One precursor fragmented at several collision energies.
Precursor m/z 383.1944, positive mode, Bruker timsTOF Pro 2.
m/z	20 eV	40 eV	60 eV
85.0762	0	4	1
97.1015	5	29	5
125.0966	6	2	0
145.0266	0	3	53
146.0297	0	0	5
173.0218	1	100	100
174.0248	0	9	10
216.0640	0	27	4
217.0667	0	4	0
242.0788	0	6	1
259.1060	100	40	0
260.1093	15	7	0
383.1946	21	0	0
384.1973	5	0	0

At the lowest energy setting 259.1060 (C12H14F3N2O+) is the base peak; at the highest, 173.0218 (C8H4F3O+) is.
Question: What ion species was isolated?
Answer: [M+H]+
Question: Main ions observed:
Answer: 259.1060 C12H14F3N2O+, 216.0640 C10H9F3NO+, 173.0218 C8H4F3O+, 145.0266 C7H4F3+, 97.1015 C7H13+
Question: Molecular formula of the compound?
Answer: C20H25F3N2O2
Question: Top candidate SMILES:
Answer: O=C(CC1CCCCC1)N1CCN(C(=O)c2cccc(C(F)(F)F)c2)CC1
